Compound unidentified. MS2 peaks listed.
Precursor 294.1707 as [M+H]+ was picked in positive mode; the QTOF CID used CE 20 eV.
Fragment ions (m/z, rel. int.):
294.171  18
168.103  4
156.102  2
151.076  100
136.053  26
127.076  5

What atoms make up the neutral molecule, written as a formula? C16H23NO4. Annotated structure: COc1cccc(CNC(=O)C2CCCOC2C)c1OC.
